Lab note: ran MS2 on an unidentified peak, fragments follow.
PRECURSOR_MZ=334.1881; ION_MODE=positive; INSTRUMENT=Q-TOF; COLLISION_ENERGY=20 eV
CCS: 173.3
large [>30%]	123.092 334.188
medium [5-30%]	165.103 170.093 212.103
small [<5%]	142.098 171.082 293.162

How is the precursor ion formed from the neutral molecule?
[M+H]+
MolecularFormula:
C16H23N5O3
Which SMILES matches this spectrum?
Cc1noc(COC2CN(C(=O)CC(C)c3c(C)n[nH]c3C)C2)n1
